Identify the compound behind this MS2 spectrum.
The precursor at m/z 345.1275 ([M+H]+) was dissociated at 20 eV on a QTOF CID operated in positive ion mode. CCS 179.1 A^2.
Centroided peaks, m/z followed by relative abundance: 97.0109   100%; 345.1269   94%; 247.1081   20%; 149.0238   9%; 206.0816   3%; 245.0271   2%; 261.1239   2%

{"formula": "C18H20N2O3S", "smiles": "O=C(c1ccc2c(c1)OCO2)N1CCCN(Cc2cccs2)CC1"}
